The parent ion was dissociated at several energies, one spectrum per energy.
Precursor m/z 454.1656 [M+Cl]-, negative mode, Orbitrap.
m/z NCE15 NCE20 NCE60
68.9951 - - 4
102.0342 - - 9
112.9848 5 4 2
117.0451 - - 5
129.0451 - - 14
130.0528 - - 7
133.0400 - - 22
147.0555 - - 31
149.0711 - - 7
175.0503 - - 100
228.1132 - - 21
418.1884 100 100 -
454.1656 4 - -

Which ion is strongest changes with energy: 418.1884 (C23H24N5O3-) at the low end, 175.0503 (C9H7N2O2-) at the high end.
{"fragments": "418.1884 C23H24N5O3-, 228.1132 C13H14N3O-, 175.0503 C9H7N2O2-, 147.0555 C8H7N2O-, 133.0400 C7H5N2O-, 129.0451 C8H5N2-", "formula": "C23H25N5O3", "smiles": "CC(=O)Nc1ccc(NC(=O)Cn2nc(C(=O)N3CCCCC3)c3ccccc32)cc1", "name": "N-(4-ACETAMIDOPHENYL)-2-[3-(PIPERIDINE-1-CARBONYL)-1H-INDAZOL-1-YL]ACETAMIDE"}
